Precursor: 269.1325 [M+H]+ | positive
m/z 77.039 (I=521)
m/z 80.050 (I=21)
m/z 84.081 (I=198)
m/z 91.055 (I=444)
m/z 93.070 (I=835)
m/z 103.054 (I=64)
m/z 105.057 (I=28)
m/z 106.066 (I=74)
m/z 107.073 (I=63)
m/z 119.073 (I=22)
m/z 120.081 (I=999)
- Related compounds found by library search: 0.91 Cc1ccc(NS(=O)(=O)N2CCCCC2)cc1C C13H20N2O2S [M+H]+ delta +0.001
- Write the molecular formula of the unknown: C13H20N2O2S
- Annotated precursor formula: C13H21N2O2S+
- What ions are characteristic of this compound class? 84.081 = tetrahydropyridinium (piperidine type); 77.039 = phenyl
- Present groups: aniline nitrogen, sulfonamide, benzene ring, piperidine
- SMILES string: Cc1cc(C)cc(NS(=O)(=O)N2CCCCC2)c1
- Which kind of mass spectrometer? Bruker timsTOF Pro 2
- Collision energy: 40 eV
- CCS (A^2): 159.5
